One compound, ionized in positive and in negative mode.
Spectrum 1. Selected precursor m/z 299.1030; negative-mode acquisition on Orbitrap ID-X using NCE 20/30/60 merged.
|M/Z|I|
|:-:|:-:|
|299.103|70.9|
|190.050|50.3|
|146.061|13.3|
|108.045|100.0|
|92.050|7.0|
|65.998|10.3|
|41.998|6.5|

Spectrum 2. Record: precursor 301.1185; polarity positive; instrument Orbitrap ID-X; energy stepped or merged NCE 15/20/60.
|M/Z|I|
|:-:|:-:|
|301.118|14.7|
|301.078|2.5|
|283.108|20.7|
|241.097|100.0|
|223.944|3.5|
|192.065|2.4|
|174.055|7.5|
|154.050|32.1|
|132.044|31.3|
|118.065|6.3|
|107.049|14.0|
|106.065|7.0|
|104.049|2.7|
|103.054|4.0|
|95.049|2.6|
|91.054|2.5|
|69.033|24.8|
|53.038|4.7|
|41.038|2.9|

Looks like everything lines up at 300.1103 from 299.1030 as [M-H]-, 300.1112 from 301.1185 as [M+H]+ neutral.
State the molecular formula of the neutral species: C16H16N2O4
For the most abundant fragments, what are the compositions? from the [M-H]- precursor, 190.050 C10H8NO3-, 146.061 C9H8NO-, 108.045 C6H6NO-, 92.050 C6H6N-, 65.998 C3NO-
Candidate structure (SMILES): O=C(O)CCc1ccc(NC(=O)c2cc(C3CC3)on2)cc1
